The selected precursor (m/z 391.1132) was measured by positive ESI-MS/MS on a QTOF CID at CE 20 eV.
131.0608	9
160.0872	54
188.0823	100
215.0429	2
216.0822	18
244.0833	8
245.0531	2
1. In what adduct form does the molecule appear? [M+H]+
2. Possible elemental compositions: C13H15N10O3P (-1.8 ppm), C17H13F3N6O2 (+1.8 ppm), C11H18ClF3N6O4 (+7.5 ppm); 172 CHNOPSFCl formulas within 10 ppm
3. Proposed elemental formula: C17H13F3N6O2
4. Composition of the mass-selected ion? C17H14F3N6O2+
5. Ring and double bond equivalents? 13
6. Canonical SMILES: O=C(Cn1nnc(-c2ccccc2)n1)NCC(=O)Nc1ccc(F)c(F)c1F
